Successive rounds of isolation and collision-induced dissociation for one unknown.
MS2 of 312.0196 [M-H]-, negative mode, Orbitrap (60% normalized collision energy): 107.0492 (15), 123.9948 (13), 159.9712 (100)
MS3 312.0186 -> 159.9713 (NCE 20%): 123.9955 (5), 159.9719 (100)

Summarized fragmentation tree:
C14H12Cl2NO3- -(C5H11ClNO2)-> C9HClO-
Question: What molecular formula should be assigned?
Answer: C14H13Cl2NO3
Question: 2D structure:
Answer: Clc1ccc(Cl)c(NC(=O)C2CC=CCC2C(=O)O)c1
